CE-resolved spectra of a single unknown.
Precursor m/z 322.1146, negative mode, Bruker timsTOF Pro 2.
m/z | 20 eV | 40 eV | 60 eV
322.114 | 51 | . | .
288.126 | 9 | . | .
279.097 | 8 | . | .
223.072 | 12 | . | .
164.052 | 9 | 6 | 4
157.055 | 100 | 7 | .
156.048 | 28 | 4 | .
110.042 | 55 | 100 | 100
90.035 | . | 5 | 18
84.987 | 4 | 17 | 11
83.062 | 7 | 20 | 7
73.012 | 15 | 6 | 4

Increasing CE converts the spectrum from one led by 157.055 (C5H9N4S-) to one led by 110.042 (C6H5FN-).
In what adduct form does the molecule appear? [M-H]-
Empirical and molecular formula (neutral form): C14H18FN5OS
Output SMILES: CCCn1nnnc1CSC(C)C(=O)Nc1cccc(F)c1
Any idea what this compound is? N-(3-fluorophenyl)-2-{[(1-propyl-1H-1,2,3,4-tetrazol-5-yl)methyl]sulfanyl}propanamide
